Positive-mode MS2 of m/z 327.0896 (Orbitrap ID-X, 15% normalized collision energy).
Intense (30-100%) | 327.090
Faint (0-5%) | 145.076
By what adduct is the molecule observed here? [M+H]+
Which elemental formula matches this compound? C18H15ClN2O2
Formula, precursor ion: C18H16ClN2O2+
Functional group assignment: amide; methoxy; benzene ring; pyridine; aryl chloride
Assigned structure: COc1ccc(Cl)cc1CC(=O)Nc1cncc2ccccc12
Name: 2-(5-chloro-2-methoxyphenyl)-N-(isoquinolin-4-yl)acetamide
